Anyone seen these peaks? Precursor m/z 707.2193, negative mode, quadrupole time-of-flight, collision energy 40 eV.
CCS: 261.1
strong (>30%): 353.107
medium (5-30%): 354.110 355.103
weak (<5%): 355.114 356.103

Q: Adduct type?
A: [2M-H]-
Q: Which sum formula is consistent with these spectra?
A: C20H19ClN2O2
Q: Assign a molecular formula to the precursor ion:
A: C40H37Cl2N4O4-
Q: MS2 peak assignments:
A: 353.107 C20H18ClN2O2-
Q: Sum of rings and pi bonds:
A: 12
